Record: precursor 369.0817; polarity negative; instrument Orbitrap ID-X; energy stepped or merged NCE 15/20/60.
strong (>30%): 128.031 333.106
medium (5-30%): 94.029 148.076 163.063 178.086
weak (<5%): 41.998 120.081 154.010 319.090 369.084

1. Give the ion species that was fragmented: [M+Cl]-
2. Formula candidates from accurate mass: C14H21Cl2FN4 (-1.3 ppm), C11H17F2N6O2P (+1.3 ppm), C14H23ClN2O3S (+1.5 ppm), C17H16F2N2O3 (-1.8 ppm), C17H19ClF4 (+3.5 ppm); 40 CHNOPSFCl formulas within 5 ppm
3. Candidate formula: C17H16F2N2O3
4. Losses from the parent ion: ClH (hydrogen chloride) to 333.106
5. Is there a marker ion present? 41.998 = cyanate
6. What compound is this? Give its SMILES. COc1cc(=O)n2c(c1C(=O)Nc1cc(F)cc(F)c1)CCCC2
